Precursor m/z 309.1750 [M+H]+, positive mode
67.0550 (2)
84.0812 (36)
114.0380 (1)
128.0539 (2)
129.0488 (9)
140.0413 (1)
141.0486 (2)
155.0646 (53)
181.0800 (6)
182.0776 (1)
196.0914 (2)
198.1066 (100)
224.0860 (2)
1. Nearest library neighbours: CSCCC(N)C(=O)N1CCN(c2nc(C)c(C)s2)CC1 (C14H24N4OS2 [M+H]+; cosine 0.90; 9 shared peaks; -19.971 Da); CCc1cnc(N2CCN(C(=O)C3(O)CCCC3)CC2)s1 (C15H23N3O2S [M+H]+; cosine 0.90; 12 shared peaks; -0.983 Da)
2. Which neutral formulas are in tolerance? C15H24N4OS (+2.1 ppm), C14H26ClFN2O2 (+3.4 ppm), C17H22F2N2O (-7.5 ppm); 22 CHNOPSFCl formulas within 10 ppm
3. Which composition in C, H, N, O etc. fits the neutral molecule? C15H24N4OS
4. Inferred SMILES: CCc1cnc(N2CCN(C(=O)C(N)C3CCC3)CC2)s1
5. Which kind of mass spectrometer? Bruker timsTOF Pro 2
6. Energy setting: 40 eV
7. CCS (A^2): 174.0
